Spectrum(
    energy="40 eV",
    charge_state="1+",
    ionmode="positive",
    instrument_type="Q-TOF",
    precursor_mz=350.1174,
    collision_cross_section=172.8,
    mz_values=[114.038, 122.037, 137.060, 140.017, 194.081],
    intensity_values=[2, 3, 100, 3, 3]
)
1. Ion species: [M+H]+
2. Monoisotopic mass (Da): 349.1096
3. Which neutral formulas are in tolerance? C16H19N3O4S (+1.4 ppm), C14H21FNO6P (+3.1 ppm), C10H22Cl2FN5O3 (+5.0 ppm), C11H19F4N3O3S (+5.2 ppm), C12H12F5N7 (+7.7 ppm); 84 CHNOPSFCl formulas within 10 ppm
4. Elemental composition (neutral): C16H19N3O4S
5. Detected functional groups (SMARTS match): amide; methoxy; benzene ring; thiazole
6. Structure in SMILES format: CCc1ncc(C(=O)NCc2ccc(OCC(N)=O)c(OC)c2)s1
7. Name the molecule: N-{[4-(carbamoylmethoxy)-3-methoxyphenyl]methyl}-2-ethyl-1,3-thiazole-5-carboxamide
